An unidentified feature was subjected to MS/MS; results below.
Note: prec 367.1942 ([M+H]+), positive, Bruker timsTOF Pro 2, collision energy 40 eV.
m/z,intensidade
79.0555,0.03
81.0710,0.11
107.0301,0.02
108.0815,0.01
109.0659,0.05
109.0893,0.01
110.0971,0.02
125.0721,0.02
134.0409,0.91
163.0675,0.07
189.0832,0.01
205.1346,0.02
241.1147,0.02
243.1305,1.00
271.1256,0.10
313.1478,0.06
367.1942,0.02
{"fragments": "271.1256 C16H16FN2O+, 243.1305 C15H16FN2+, 163.0675 C9H8FN2+, 134.0409 C8H5FN+, 81.0710 C6H9+", "formula": "C21H23FN4O", "groups": "tertiary amine, nitrile, benzene ring, pyrrolidine, aryl fluoride", "smiles": "N#Cc1ccc(F)c(CN2CC3CCCC3(c3nc(CC4CC4)no3)C2)c1"}
